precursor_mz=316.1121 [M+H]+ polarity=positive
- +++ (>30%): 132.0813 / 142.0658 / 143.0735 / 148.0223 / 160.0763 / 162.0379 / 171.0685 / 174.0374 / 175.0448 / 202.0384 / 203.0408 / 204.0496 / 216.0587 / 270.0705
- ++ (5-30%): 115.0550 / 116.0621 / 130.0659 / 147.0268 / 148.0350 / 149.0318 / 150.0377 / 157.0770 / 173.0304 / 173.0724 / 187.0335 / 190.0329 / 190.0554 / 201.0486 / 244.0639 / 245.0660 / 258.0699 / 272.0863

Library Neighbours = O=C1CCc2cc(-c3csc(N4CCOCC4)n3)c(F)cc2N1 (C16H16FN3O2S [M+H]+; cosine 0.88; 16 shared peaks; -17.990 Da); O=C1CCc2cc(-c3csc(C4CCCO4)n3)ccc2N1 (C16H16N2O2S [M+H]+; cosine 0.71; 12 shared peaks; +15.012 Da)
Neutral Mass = 315.1041
Candidate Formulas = C11H20F3N3S2 (-0.8 ppm), C16H17N3O2S (+2.1 ppm), C12H17N3O7 (-5.8 ppm); 48 CHNOPSFCl formulas within 10 ppm
Formula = C16H17N3O2S
Fragments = 270.0705 C14H12N3OS+, 258.0699 C13H12N3OS+, 216.0587 C11H10N3S+, 175.0448 C10H9NS+, 174.0374 C10H8NS+
Smiles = O=C1CCc2cc(-c3csc(N4CCOCC4)n3)ccc2N1
Instrument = Bruker timsTOF Pro 2
Collision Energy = 60 eV
Ccs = 180.2
